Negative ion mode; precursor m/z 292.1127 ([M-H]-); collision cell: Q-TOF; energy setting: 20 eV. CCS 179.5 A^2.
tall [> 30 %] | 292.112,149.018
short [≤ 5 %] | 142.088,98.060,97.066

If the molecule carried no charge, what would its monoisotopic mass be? 293.1198. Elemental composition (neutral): C14H19N3O2S. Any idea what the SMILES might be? CC(C)C(CCO)NC(=O)c1sc2ncccc2c1N.
